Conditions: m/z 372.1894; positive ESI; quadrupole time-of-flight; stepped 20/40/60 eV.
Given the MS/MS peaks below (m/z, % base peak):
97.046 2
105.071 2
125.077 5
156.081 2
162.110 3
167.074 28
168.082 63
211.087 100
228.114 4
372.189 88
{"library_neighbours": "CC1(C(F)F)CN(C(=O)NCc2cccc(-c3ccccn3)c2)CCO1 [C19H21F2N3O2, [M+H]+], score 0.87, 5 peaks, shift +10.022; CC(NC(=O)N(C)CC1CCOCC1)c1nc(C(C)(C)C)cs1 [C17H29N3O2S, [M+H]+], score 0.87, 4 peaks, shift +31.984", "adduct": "[M+H]+", "formula": "C21H23F2N3O", "precursor_ion": "C21H24F2N3O+", "fragments": "228.114 C13H14N3O+, 211.087 C13H11N2O+, 168.082 C9H11FNO+, 167.074 C9H10FNO+, 162.110 C8H14F2N+", "smiles": "C1CC(NC(=O)NCc2cccc(-c3ccccn3)c2)CCC12CC2(F)F"}
